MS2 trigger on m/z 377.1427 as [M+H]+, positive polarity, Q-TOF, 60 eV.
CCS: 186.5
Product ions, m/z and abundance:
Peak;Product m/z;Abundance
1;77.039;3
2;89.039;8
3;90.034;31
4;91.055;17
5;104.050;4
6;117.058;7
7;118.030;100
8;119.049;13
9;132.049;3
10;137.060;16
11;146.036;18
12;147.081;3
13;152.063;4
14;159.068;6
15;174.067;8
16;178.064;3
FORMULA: C18H18F2N4O3
SMILES: CCn1nnc2cc(C(=O)NCc3ccc(OC(F)F)c(OC)c3)ccc21
